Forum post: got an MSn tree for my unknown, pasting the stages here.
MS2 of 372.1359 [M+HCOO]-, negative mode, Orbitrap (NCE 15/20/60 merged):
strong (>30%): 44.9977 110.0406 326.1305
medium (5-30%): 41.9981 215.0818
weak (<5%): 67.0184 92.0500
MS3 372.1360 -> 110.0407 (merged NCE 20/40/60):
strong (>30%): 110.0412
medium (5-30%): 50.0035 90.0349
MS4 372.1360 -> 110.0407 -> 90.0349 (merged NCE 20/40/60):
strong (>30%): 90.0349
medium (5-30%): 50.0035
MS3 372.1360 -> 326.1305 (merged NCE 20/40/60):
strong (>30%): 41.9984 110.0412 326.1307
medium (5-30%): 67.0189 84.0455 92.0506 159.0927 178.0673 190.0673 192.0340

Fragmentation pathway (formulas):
C19H19FN3O4- -(C13H14N2O4)-> C6H5FN- -(FH)-> C6H4N-
C19H19FN3O4- -(CH2O2)-> C18H17FN3O2-
1. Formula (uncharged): C18H18FN3O2
2. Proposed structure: O=C(Nc1cccc(F)c1)NC1CCCN(c2ccccc2)C1=O
